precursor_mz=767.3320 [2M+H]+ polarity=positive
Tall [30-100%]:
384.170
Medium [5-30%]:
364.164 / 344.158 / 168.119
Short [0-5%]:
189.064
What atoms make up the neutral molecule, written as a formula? C19H21F4N3O. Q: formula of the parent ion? C38H43F8N6O2+. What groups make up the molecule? amide; benzene ring; pyrazole; trifluoromethyl; aryl fluoride. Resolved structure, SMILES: CC(C)(CNC(=O)C1CCc2[nH]nc(C(F)(F)F)c2C1)c1cccc(F)c1. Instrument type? Bruker timsTOF Pro 2. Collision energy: 40 eV. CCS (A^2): 257.9.
